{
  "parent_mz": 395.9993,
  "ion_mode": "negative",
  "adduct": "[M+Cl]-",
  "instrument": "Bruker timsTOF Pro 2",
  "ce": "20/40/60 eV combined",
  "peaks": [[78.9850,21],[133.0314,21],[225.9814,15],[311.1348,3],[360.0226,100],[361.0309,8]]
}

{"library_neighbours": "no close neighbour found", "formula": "C15H17Cl2NO3S", "precursor_ion": "C15H17Cl3NO3S-", "fragments": "361.0309 C15H17Cl2NO3S-; 360.0226 C15H16Cl2NO3S-; 225.9814 C10H6Cl2NO-; 133.0314 C5H9O2S-; 78.9850 CH3O2S-", "groups": "amide; sulfone; benzene ring; aryl chloride", "smiles": "CS(=O)(=O)C1(C(=O)NC2CC2c2ccc(Cl)cc2Cl)CCC1"}
